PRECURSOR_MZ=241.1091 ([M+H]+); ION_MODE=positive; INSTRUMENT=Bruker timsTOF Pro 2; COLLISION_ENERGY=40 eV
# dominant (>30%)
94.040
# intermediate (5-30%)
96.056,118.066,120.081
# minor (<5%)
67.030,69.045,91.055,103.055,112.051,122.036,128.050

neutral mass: 240.1011
fragments: 120.081 C8H10N+; 96.056 C4H6N3+; 94.040 C4H4N3+
formula: C13H12N4O
rdbe: 10
smiles: Nc1nccnc1C(=O)N1CCc2ccccc21
